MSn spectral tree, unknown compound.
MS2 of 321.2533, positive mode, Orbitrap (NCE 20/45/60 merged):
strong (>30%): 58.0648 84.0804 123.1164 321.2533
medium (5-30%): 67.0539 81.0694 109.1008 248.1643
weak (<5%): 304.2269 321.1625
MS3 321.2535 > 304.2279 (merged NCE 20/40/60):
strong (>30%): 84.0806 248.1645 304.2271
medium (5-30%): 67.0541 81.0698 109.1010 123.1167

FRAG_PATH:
C19H33N2O2+ -(H3N)-> C19H30NO2+
Adduct	[M+H]+
Formula	C19H32N2O2
Smiles	CC1(C)CC(NC(=O)C2CC3CCCC(C2)C3=O)CC(C)(C)N1
Name	9-oxo-N-(2,2,6,6-tetramethyl-4-piperidinyl)bicyclo[3.3.1]nonane-3-carboxamide
